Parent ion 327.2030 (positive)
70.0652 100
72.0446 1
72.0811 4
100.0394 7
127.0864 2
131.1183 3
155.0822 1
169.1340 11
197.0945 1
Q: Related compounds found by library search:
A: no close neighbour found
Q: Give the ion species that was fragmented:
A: [M+H]+
Q: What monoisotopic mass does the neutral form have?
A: 326.1954
Q: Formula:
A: C15H26N4O4
Q: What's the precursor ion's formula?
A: C15H27N4O4+
Q: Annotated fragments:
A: 169.1340 C9H17N2O+, 131.1183 C6H15N2O+, 100.0394 C4H6NO2+, 72.0811 C4H10N+, 70.0652 C4H8N+
Q: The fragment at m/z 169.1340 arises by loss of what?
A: C6H10N2O3
Q: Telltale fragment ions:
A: 72.0811 = valine immonium; 70.0652 = pyrrolinium (proline/pyrrolidine immonium)
Q: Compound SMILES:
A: CNC(=O)C(NC(=O)C1CCCN1C(=O)CNC(C)=O)C(C)C
Q: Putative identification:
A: (2S)-2-{[1-(2-acetamidoacetyl)pyrrolidin-2-yl]formamido}-N,3-dimethylbutanamide
Q: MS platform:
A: Bruker timsTOF Pro 2
Q: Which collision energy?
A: 40 eV
Q: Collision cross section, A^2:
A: 171.5
